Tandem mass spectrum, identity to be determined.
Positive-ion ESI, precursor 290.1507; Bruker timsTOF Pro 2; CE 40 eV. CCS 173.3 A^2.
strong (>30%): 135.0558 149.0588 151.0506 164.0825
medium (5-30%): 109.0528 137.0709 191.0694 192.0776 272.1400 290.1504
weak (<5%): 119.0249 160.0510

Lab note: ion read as [M+H]+, so M = 290.1507 - 1.0073 = 289.1434 Da.
Of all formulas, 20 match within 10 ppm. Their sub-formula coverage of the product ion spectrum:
C8H19N9OS +0.3 ppm, 97%
C15H19N3O3 +2.7 ppm, 100%
C8H16FN9O2 +8.0 ppm, 99%
Equal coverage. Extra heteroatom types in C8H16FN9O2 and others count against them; C15H19N3O3 stands (+2.7 ppm, RDBE 8).
With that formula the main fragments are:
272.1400 C15H18N3O2+, loss of water (H2O)
192.0776 C9H10N3O2+, loss of C6H10O
164.0825 C8H10N3O+, loss of C7H10O2
151.0506 C7H7N2O2+, loss of C8H13NO
137.0709 C7H9N2O+, loss of C8H11NO2
135.0558 C7H7N2O+, loss of C8H13NO2
109.0528 C6H7NO+, loss of C9H13N2O2
We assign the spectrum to 1-{[3-(2-methoxypyridin-4-yl)-1,2,4-oxadiazol-5-yl]methyl}cyclohexan-1-ol, formula C15H19N3O3, SMILES COc1cc(-c2noc(CC3(O)CCCCC3)n2)ccn1.
